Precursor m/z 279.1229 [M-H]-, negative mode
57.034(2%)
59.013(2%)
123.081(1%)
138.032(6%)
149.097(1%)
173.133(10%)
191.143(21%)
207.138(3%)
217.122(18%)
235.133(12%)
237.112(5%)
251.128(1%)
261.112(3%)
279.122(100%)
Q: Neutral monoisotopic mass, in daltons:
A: 280.1311
Q: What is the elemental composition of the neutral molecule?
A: C15H20O5
Q: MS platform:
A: Orbitrap ID-X
Q: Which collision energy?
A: NCE 20%
